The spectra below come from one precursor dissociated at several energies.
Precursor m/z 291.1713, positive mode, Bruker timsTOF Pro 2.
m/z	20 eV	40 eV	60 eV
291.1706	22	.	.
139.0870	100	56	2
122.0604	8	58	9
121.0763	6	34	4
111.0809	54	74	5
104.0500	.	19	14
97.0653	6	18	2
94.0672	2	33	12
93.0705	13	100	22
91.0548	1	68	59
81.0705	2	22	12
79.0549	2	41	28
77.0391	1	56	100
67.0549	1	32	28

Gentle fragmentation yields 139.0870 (C7H11N2O+) as the main ion, while stronger fragmentation makes 77.0391 (C6H5+) the main ion.
Question: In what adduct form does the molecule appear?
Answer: [M+H]+
Question: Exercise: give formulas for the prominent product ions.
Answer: 139.0870 C7H11N2O+; 122.0604 C7H8NO+; 121.0763 C7H9N2+; 111.0809 C7H11O+; 97.0653 C6H9O+; 93.0705 C7H9+; 91.0548 C7H7+; 81.0705 C6H9+
Question: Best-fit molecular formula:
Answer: C16H22N2O3
Question: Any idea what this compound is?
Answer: rac-3-[(2R,3R)-2-ethenyloxolan-3-yl]-5-({5-oxaspiro[3.4]octan-6-yl}methyl)-1,2,4-oxadiazole
Question: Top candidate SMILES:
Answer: C=CC1OCCC1c1noc(CC2CCC3(CCC3)O2)n1
